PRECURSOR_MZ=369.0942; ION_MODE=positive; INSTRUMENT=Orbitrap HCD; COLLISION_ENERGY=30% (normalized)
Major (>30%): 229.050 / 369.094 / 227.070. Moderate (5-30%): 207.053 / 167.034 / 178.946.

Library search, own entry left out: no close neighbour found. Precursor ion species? [M+Na]+. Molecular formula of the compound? C18H18O7. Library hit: Monomethylsulochrin. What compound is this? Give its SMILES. COC(=O)c1cc(O)cc(OC)c1C(=O)c1c(O)cc(C)cc1OC.
